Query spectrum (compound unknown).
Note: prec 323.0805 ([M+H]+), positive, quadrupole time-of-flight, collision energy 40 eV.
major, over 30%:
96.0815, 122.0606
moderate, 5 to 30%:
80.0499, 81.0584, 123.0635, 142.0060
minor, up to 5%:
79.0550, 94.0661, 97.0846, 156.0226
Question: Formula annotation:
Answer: C15H15ClN2O4
Question: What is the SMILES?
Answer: C(=O)(O)COc1ccc(NC(=O)c2cc(C)[nH]c2C)cc1Cl
